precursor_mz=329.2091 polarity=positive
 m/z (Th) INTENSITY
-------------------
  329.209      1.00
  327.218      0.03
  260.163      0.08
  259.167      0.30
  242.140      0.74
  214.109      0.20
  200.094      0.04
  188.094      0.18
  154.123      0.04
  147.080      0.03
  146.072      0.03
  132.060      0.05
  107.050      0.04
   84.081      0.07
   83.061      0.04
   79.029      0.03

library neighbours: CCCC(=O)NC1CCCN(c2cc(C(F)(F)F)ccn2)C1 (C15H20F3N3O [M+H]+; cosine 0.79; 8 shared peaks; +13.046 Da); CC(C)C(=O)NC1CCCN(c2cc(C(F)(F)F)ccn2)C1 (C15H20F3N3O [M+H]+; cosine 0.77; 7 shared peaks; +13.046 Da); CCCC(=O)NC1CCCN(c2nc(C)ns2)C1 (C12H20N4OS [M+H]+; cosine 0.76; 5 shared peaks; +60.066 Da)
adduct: [M+H]+
formula: C17H24N6O
smiles: CCCC(=O)NC1CCCN(c2ccc(-n3ccc(C)n3)nn2)C1
instrument: Bruker timsTOF Pro 2
collision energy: 20/40/60 eV combined
ccs: 183.2
